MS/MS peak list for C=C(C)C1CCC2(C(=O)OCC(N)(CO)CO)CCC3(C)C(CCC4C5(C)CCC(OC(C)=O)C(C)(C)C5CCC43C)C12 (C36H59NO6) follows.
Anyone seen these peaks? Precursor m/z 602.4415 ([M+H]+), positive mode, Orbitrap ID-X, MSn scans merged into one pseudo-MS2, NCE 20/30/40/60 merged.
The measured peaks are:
tall, > 30 %: 203.1797 / 191.1796 / 189.1640 / 119.0855 / 107.0855 / 105.0699 / 104.0705 / 95.0855.
